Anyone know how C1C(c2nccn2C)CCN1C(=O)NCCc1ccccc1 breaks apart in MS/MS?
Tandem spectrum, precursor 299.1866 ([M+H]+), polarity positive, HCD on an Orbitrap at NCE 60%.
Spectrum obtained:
83.060: 17 (C4H7N2+),
95.060: 26 (C5H7N2+),
96.068: 20 (C5H8N2+),
107.060: 10 (C6H7N2+),
120.068: 26 (C7H8N2+),
121.076: 12 (C7H9N2+),
122.084: 20 (C7H10N2+),
123.092: 47 (C7H11N2+),
133.076: 71 (C8H9N2+),
135.092: 100 (C8H11N2+),
152.118: 9 (C8H14N3+),
178.098: 39 (C9H12N3O+)
